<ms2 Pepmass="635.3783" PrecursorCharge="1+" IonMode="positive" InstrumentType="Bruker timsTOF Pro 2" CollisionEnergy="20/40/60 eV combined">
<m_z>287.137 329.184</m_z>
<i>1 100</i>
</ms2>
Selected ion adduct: [2M+Na]+. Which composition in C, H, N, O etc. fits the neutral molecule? C17H26N2O3. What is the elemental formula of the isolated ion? C34H52N4NaO6+. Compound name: 2-{1-[5-(propan-2-yloxy)pyridine-2-carbonyl]azepan-4-yl}ethan-1-ol. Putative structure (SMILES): CC(C)Oc1ccc(C(=O)N2CCCC(CCO)CC2)nc1.
